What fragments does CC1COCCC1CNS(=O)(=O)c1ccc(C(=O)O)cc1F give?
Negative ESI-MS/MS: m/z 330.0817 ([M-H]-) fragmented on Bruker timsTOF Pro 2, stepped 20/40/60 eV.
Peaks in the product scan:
266.086 <1.00> (C13H16NO3S-)
286.092 <0.89> (C13H17FNO3S-)
139.993 <0.64> (C6H4O2S-)
330.081 <0.44> (C14H17FNO5S-)
89.026 <0.44>
202.124 <0.32>
76.031 <0.12> (C6H4-)
88.018 <0.08>
190.054 <0.03> (C7H12NO3S-)
90.034 <0.02>
